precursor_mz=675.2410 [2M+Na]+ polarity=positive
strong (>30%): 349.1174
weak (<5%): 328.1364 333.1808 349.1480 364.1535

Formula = C18H18N2O4
Instrument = Bruker timsTOF Pro 2
Collision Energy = 20 eV
Ccs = 245.7
